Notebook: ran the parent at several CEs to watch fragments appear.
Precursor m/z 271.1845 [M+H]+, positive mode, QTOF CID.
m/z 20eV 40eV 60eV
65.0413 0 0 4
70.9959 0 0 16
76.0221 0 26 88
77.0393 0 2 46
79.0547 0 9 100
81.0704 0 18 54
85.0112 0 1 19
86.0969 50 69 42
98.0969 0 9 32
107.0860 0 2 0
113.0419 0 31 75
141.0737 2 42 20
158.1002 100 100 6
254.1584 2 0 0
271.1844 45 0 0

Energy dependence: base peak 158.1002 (C8H16NS+) at low CE -> 79.0547 (C6H7+) at high CE.
- What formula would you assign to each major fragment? 158.1002 C8H16NS+; 141.0737 C8H13S+; 113.0419 C6H9S+; 98.0969 C6H12N+; 86.0969 C5H12N+; 85.0112 C4H5S+; 81.0704 C6H9+; 79.0547 C6H7+
- Assigned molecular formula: C14H26N2OS
- Write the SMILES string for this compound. CC(C)CC(N)C(=O)N1CCSC2CCCCC21
